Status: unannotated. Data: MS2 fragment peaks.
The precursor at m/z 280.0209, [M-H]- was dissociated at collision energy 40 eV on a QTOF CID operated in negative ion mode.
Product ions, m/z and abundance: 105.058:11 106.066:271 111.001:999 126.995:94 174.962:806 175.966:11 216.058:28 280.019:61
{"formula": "C13H12ClNO2S", "smiles": "Clc1ccc(S(=O)(=O)Nc2ccccc2C)cc1"}
